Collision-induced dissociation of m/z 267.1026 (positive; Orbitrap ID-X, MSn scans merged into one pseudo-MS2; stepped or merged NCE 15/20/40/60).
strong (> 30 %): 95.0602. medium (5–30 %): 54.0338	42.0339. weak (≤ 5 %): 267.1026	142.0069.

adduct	[M+H]+
neutral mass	266.0950
formula	C10H14N6OS
fragments	95.0602 C5H7N2+, 54.0338 C3H4N+, 42.0339 C2H4N+
smiles	Cc1nnc(NC(=O)N(C)Cc2cnn(C)c2)s1
